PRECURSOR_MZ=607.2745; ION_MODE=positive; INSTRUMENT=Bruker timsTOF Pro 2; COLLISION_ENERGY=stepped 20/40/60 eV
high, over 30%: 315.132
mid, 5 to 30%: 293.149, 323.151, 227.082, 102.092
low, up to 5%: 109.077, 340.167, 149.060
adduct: [2M+Na]+
formula: C15H20N2O4
fragments: 315.132 C15H20N2NaO4+, 102.092 C5H12NO+
smiles: O=C(NCc1ccc2c(c1)OCCO2)NCC1CCCO1
